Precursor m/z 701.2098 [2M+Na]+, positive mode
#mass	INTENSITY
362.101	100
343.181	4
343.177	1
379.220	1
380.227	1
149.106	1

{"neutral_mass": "339.1107", "formula": "C19H17NO5", "instrument": "Bruker timsTOF Pro 2", "collision_energy": "stepped 20/40/60 eV", "ccs": "271.1"}
